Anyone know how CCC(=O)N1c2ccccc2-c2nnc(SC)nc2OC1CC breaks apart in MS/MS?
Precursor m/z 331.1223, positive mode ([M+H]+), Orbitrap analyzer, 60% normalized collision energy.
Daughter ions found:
INTENSE (> 30 %):
143.073 [C10H9N+]
MODERATE (5–30 %):
132.081 [C9H10N+],142.065 [C10H8N+],144.081 [C10H10N+],157.076,158.060 [C10H8NO+],159.091,160.076 [C10H10NO+],171.067,185.071,187.087,257.086 [C13H13N4S+]
FAINT (≤ 5 %):
89.016,129.045,158.096 [C11H12N+],227.093 [C12H11N4O+]
